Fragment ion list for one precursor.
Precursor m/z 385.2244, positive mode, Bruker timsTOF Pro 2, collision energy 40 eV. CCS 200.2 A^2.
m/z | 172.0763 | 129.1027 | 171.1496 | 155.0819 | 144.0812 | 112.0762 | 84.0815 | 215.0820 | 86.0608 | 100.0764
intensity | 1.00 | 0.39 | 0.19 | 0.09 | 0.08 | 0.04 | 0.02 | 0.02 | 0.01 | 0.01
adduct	[M+H]+
fragments	172.0763 C11H10NO+, 171.1496 C9H19N2O+, 129.1027 C6H13N2O+
formula	C21H28N4O3
rdbe	10
groups	tertiary amine; urea; benzene ring; pyridine; morpholine; pyrrolidine
smiles	CC1CC(N2CCOCC2)CN1C(=O)NCc1cc2ccccc2n(C)c1=O
name	2-methyl-N-[(1-methyl-2-oxo-1,2-dihydroquinolin-3-yl)methyl]-4-(morpholin-4-yl)pyrrolidine-1-carboxamide
